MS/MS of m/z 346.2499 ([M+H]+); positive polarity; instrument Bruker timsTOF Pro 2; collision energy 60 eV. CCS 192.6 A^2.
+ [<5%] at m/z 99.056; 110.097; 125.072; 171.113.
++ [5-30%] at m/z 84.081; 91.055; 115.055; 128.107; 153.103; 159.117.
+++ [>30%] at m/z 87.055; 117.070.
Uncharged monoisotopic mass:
345.2416
Proposed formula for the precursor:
C20H32N3O2+
Write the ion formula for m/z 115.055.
C9H7+
Which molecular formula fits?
C20H31N3O2
Functional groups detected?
alcohol, tertiary amine, urea, benzene ring, piperidine
Assigned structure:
CC(C)c1ccc2c(c1)C(NC(=O)NCCN1CCC(O)CC1)CC2
